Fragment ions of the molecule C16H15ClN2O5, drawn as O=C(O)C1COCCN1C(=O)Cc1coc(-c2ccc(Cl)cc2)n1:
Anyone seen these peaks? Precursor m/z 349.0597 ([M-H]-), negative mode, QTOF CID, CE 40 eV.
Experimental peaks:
130.052 100
218.001 23
190.006 23
236.013 3
192.022 3
Ion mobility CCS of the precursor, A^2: 187.3
